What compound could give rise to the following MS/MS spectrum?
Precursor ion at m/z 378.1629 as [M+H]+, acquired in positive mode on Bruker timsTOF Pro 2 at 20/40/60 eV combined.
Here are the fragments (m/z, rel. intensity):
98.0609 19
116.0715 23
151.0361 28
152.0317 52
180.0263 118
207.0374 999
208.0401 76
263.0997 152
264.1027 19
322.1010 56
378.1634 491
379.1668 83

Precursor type [M+H]+; M(neutral) = 378.1629 - 1.0073 = 377.1556 Da.
Of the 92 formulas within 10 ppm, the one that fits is C19H21F2N3O3 (+1.4 ppm, RDBE 10).
Fragment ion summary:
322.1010 C15H14F2N3O3+, loss of butene (C4H8)
263.0997 C14H13F2N2O+, loss of C5H9NO2
207.0374 C10H5F2N2O+, loss of C9H17NO2
The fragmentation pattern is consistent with CC(C)(C)n1cc(C(=O)N2CCC(C(=O)O)C2)c(-c2ccc(F)cc2F)n1, formula C19H21F2N3O3.
